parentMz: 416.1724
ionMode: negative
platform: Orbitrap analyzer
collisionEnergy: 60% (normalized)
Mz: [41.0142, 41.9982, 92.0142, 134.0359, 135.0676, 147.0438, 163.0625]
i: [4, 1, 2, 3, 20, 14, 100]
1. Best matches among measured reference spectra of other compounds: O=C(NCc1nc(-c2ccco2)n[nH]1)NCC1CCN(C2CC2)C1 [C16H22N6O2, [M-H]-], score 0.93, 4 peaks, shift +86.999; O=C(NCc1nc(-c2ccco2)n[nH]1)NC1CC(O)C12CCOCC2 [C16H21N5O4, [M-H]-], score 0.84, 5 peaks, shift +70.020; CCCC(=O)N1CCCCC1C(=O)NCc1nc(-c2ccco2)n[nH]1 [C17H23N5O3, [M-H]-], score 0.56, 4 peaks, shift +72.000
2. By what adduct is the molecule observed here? [M-H]-
3. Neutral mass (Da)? 417.1801
4. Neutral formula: C23H23N5O3
5. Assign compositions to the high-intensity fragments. 163.0625 C7H7N4O-; 147.0438 C7H5N3O-; 135.0676 C6H7N4-
6. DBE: 15
7. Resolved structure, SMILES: COc1ccc(C(NC(=O)NCc2nc(-c3ccco3)n[nH]2)c2ccc(C)cc2)cc1
